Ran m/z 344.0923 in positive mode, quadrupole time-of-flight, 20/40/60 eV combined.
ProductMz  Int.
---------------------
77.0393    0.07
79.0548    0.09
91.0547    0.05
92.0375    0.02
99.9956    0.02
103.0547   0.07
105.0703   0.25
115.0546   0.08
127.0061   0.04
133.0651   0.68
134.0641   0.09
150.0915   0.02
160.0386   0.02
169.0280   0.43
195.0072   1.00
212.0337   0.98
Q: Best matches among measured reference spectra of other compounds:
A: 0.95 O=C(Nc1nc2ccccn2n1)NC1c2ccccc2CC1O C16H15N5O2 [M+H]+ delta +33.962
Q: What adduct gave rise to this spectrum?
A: [M+H]+
Q: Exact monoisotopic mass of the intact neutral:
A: 343.0836
Q: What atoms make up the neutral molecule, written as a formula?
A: C16H14ClN5O2
Q: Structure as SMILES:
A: O=C(Nc1nc2ccc(Cl)cn2n1)NC1c2ccccc2CC1O
